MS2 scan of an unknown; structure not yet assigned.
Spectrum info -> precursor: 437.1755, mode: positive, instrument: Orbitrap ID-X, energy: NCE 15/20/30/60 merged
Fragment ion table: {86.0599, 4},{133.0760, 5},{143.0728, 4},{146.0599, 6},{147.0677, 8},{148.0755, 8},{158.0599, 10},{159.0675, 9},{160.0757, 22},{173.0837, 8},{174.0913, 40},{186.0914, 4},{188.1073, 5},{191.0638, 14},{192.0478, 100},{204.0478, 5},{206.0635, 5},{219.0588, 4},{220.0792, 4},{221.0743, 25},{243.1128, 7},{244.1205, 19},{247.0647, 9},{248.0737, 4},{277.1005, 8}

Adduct [M+H]+ -> M = 437.1755 - 1.0073 = 436.1682 Da
5 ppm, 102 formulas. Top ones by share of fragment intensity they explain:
C16H23F3N6O5 0.0 ppm, 98%
C13H26FN10O2PS -0.1 ppm, 100%
C22H24N6O2S +0.2 ppm, 100%
Tie-break: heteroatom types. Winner C22H24N6O2S (+0.2 ppm, RDBE 14); runner-up C13H26FN10O2PS needs more element kinds.
Fragment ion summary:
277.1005 C14H17N2O2S+, loss of C8H8N4
247.0647 C11H11N4OS+, loss of C11H14N2O
243.1128 C14H15N2O2+, loss of C8H10N4S
174.0913 C11H12NO+, loss of C11H13N5OS
173.0837 C11H11NO+, loss of C11H14N5OS
160.0757 C10H10NO+, loss of C12H15N5OS
158.0599 C10H8NO+, loss of C12H17N5OS
148.0755 C9H10NO+, loss of C13H15N5OS
147.0677 C9H9NO+, loss of C13H16N5OS
Parts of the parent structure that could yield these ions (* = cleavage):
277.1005 *SC(C)C(=O)NCCc1c[nH]c2cc(OC)ccc12
247.0647 *C(=O)C(C)Sc1nnnn1-c1cccc(C)c1
243.1128 *C(C)C(=O)NCCc1c[nH]c2cc(OC)ccc12
174.0913 *CCc1c[nH]c2cc(OC)ccc12
Match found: C22H24N6O2S / c12cc(OC)ccc1c(CCNC(=O)C(C)Sc1nnnn1-c1cccc(C)c1)c[nH]2
Assigned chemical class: Azoles / Tetrazoles
